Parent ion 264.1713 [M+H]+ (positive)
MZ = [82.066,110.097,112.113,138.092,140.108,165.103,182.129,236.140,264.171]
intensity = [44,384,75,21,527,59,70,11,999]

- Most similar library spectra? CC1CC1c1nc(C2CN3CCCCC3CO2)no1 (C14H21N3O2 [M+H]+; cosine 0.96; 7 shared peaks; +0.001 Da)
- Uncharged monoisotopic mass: 263.1634
- Formula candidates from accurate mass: C14H21N3O2 (+2.5 ppm), C9H22ClN7 (+5.7 ppm), C7H18FN9O (+8.3 ppm); 7 CHNOPSFCl formulas within 10 ppm
- Give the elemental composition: C14H21N3O2
- Structure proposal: C1CC(c2nc(C3CN4CCCCC4CO3)no2)C1
- Instrument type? Bruker timsTOF Pro 2
- Energy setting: stepped 20/40/60 eV
- CCS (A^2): 168.1
